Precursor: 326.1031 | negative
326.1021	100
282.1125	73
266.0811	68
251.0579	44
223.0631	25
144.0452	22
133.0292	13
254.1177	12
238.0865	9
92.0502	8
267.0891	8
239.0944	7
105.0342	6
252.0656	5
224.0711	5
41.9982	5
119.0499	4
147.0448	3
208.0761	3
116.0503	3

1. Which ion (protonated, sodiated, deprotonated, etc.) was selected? [M-H]-
2. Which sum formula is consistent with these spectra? C18H17NO5
3. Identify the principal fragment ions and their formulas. 282.1125 C17H16NO3-, 266.0811 C16H12NO3-, 254.1177 C16H16NO2-, 251.0579 C15H9NO3-, 238.0865 C15H12NO2-, 144.0452 C9H6NO-, 133.0292 C8H5O2-, 92.0502 C6H6N-
4. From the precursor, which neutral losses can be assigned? CO2 (carbon dioxide) to 282.1125
5. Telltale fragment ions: 41.9982 = cyanate
6. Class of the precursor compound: Phenylpropanoids and polyketides > Cinnamic acids and derivatives > Cinnamic acid amides
7. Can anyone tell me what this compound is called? tranilast
8. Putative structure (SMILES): COc1ccc(C=CC(=O)Nc2ccccc2C(=O)O)cc1OC
9. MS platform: Orbitrap ID-X
10. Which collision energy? stepped or merged NCE 20/30/60
